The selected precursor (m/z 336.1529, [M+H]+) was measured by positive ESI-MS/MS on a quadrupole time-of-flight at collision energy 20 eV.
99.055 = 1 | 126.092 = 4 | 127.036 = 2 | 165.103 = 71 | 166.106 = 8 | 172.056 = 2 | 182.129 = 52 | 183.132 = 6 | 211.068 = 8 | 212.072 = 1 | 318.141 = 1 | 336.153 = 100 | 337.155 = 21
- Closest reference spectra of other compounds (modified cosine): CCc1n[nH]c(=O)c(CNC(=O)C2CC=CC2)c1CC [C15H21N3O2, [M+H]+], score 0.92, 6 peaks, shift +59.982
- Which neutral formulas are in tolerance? C18H23FNO2P (+1.7 ppm), C17H19F2N3O2 (+3.3 ppm), C14H23ClF5N (+5.1 ppm), C12H20ClF2N7 (+5.8 ppm); 42 CHNOPSFCl formulas within 10 ppm
- What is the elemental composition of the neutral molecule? C17H19F2N3O2
- Which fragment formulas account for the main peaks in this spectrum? 182.129 C9H16N3O+; 165.103 C9H13N2O+; 126.092 C7H12NO+
- Identify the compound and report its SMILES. Cc1nnc(CC2CCC(NC(=O)Cc3c(F)cccc3F)C2)o1
